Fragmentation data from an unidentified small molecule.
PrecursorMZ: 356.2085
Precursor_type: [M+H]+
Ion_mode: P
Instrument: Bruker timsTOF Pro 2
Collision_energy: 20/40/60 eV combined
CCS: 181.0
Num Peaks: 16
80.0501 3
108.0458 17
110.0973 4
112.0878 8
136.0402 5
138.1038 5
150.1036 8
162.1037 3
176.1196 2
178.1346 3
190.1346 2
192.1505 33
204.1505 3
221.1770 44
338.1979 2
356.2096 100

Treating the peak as [M+H]+ leaves a neutral of 356.2085 - 1.0073 = 355.2012 Da.
formula_candidates=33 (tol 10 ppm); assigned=C19H25N5O2; error=+1.1 ppm; rdbe=10
Formulas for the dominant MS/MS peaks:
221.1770 C12H21N4+, loss of C7H5NO2
192.1505 C11H18N3+, loss of C8H8N2O2
150.1036 C8H12N3+, loss of C11H14N2O2
138.1038 C7H12N3+, loss of C12H14N2O2
136.0402 C7H6NO2+, loss of C12H20N4
112.0878 C5H10N3+, loss of C14H16N2O2
108.0458 C6H6NO+, loss of C13H20N4O
Possible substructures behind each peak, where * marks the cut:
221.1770 *N1CC(c2nc(C(C)C)n[nH]2)C(C2CC2)C1
138.1038 *CC(*)c1nc(C(C)C)n[nH]1
136.0402 *C(=O)Cc1ccc(=O)[nH]c1
112.0878 *c1nc(C(C)C)n[nH]1
Annotation: C1(c2nc(C(C)C)n[nH]2)CN(C(=O)Cc2ccc(=O)[nH]c2)CC1C1CC1, C19H25N5O2
